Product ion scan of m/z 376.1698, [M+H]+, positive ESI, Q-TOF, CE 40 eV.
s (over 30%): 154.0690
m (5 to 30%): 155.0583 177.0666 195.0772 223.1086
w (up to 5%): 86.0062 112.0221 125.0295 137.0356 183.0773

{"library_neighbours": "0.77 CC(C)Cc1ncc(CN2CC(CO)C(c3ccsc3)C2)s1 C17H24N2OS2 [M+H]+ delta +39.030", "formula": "C19H25N3O3S", "fragments": "223.1086 C11H15N2O3+, 195.0772 C9H11N2O3+, 154.0690 C8H12NS+", "smiles": "CCOC(=O)C1=C(C)N(C2CC2)C(=O)NC1c1cnc(C2CCCC2)s1"}
